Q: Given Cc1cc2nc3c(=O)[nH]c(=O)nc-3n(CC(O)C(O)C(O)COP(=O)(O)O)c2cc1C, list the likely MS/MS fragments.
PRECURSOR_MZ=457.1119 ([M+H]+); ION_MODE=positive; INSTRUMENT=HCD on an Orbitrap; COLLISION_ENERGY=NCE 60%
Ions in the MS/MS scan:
**Strong (> 30 %)** 69.0333 [C4H5O+], 81.0333 [C5H5O+], 98.9840 [H4O4P+], 172.0869, 216.0768, 243.0876 [C12H11N4O2+]
**Medium (5–30 %)** 43.0178 [C2H3O+], 45.0334 [C2H5O+], 53.0384, 57.0334 [C3H5O+], 71.0490 [C4H7O+], 99.0439 [C5H7O2+], 159.0916, 173.0710, 175.0865, 186.1025, 197.0946, 198.0661, 200.0818, 214.0975
